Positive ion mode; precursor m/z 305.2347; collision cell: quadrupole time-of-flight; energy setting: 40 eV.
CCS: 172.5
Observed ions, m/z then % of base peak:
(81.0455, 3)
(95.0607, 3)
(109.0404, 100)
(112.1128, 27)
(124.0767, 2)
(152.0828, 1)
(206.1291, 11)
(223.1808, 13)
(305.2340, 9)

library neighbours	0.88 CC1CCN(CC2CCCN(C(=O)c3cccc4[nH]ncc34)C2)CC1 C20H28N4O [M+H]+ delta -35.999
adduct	[M+H]+
formula	C17H28N4O
fragments	223.1808 C13H23N2O+; 112.1128 C7H14N+; 109.0404 C5H5N2O+
rdbe	6
smiles	CC1CCN(CC2CCCN(C(=O)c3cncn3C)C2)CC1
